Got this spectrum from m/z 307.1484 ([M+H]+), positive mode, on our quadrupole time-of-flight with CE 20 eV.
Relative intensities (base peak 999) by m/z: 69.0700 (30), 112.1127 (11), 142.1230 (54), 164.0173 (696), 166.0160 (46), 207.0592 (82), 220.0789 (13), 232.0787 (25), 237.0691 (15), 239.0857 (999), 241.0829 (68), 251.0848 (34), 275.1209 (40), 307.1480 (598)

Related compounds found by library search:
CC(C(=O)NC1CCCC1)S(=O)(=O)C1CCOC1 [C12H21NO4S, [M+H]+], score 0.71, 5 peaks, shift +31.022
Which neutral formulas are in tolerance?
C13H23FN2O3S (-0.7 ppm), C16H19F5 (+1.4 ppm), C16H22N2O2S (+3.0 ppm), C18H23ClO2 (+8.1 ppm), C17H23O3P (+8.6 ppm); 33 CHNOPSFCl formulas within 10 ppm
Write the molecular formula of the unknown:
C16H22N2O2S
Which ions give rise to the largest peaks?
275.1209 C15H19N2OS+; 251.0848 C12H15N2O2S+; 239.0857 C11H15N2O2S+; 207.0592 C10H11N2OS+; 164.0173 C8H6NOS+; 142.1230 C8H16NO+; 69.0700 C5H9+
Predicted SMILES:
COCCN(Cc1csc(-c2ccco2)n1)C(C)C1CC1
